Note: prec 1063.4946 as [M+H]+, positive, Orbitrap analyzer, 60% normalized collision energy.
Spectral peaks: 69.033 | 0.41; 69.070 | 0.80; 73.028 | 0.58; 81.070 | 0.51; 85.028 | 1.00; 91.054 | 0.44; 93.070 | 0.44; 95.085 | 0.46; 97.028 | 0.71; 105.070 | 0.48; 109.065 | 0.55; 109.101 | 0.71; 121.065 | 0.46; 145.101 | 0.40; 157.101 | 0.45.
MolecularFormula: C50H78O24. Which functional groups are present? ketone, alcohol, glycoside, steroid-type tetracycle. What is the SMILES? CC1CCC2(OC1)OC1CC3C4CCC5CC(OC6OC(CO)C(OC7OC(CO)C(O)C(OC8OCC(O)C(O)C8O)C7OC7OC(CO)C(O)C(O)C7O)C(O)C6O)C(O)CC5(C)C4=CC(=O)C3(C)C1C2C. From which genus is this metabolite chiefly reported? Hosta.
